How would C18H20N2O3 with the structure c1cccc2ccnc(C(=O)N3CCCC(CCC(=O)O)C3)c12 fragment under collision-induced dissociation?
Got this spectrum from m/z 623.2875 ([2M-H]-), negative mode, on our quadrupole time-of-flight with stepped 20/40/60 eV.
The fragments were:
311.139 999 C18H19N2O3-
239.156 98 C16H19N2-
